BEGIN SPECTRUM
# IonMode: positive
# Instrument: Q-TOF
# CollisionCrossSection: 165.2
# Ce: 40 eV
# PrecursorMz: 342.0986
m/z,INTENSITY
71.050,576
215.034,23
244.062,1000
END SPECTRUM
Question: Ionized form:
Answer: [M+H]+
Question: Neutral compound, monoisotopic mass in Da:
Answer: 341.0909
Question: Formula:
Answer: C13H18F3NO4S
Question: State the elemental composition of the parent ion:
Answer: C13H19F3NO4S+
Question: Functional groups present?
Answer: amide, sulfone, pyrrolidine, trifluoromethyl
Question: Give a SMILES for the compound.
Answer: C1(C(=O)N2CC3C(C(F)(F)F)(CCCS3(=O)=O)C2)CCCO1
